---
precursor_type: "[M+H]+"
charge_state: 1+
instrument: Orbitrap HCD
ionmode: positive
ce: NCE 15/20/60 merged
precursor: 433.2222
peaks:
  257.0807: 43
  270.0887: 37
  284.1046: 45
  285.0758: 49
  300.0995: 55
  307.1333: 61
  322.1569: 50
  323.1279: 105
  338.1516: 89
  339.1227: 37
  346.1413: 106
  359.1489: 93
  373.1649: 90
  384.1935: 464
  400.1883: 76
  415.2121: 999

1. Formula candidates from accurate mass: C20H28F4N4O2 (+0.2 ppm), C24H32O7 (+0.3 ppm), C13H28F4N10S (-1.4 ppm), C18H33N4O6P (+2.7 ppm), C20H31F3N4OS (-5.0 ppm); 63 CHNOPSFCl formulas within 5 ppm
2. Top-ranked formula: C24H32O7
3. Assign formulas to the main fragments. 415.2121 C24H31O6+, 384.1935 C23H28O5+, 346.1413 C19H22O6+
4. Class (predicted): Hydrolyzable tannins
5. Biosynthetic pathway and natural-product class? Shikimates and Phenylpropanoids / Lignans / Dibenzocyclooctadienes lignans
6. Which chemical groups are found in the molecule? alcohol; methoxy; benzene ring
7. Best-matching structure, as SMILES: COc1cc2c(c(OC)c1OC)-c1c(cc(OC)c(OC)c1OC)CC(C)(O)C(C)C2
8. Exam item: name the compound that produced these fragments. Schisandrin
9. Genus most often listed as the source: Schisandra
